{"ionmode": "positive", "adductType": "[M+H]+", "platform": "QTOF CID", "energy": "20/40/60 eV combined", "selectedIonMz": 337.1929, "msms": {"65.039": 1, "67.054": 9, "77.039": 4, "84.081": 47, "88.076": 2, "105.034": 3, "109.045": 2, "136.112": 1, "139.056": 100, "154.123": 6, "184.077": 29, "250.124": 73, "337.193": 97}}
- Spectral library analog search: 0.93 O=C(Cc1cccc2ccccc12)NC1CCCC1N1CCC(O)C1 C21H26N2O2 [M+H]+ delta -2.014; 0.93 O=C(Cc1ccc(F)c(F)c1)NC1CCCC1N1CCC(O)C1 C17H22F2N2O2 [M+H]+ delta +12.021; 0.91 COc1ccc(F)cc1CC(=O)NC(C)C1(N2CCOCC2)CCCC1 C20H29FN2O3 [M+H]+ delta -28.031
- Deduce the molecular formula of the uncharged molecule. C18H25FN2O3
- Compound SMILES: COc1ccc(CC(=O)NC2CCCC2N2CCC(O)C2)cc1F
